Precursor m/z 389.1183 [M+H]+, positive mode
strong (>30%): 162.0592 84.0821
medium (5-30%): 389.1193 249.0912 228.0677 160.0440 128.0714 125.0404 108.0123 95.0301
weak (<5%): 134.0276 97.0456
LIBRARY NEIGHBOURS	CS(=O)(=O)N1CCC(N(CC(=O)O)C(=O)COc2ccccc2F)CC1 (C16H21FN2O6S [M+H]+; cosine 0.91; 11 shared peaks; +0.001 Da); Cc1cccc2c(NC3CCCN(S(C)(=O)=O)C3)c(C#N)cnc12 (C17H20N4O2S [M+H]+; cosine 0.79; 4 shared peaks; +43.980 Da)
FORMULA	C16H21FN2O6S
RDBE	7
SMILES	CS(=O)(=O)N1CCC(N(CC(=O)O)C(=O)COc2ccc(F)cc2)CC1
INSTRUMENT	Bruker timsTOF Pro 2
COLLISION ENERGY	20/40/60 eV combined
CCS	190.3
